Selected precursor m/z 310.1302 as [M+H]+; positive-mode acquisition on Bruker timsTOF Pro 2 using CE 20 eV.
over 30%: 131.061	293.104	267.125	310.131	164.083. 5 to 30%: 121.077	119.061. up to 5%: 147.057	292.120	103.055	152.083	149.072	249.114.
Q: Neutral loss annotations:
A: H3N (ammonia) to 293.104, CHNO (isocyanic acid) to 267.125
Q: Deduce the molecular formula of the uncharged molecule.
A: C16H15N5O2
Q: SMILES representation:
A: c1(NC(N)=O)cccc(NC(=O)Cn2ncc3ccccc32)c1
Q: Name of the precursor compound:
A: N-[3-(carbamoylamino)phenyl]-2-(1H-indazol-1-yl)acetamide
